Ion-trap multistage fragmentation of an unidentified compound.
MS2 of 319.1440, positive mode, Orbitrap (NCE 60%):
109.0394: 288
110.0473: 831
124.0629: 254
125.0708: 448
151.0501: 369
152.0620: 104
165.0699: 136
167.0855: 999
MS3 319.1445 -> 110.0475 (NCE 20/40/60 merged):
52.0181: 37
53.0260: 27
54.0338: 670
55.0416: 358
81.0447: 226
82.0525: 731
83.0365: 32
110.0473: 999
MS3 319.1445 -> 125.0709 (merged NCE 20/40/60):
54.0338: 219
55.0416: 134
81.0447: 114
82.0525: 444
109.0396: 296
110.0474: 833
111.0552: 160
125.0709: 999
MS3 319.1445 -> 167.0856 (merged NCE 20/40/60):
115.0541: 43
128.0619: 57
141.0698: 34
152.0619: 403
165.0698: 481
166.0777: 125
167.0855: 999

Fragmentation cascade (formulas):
C20H19N2O2+ -(C15H13O)-> C5H6N2O+
C20H19N2O2+ -(C14H10O)-> C6H9N2O+
C20H19N2O2+ -(C7H8N2O2)-> C13H11+
Give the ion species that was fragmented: [M+H]+. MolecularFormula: C20H18N2O2. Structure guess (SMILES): COc1ccc(NC(=O)C(c2ccccc2)c2ccccc2)cn1.
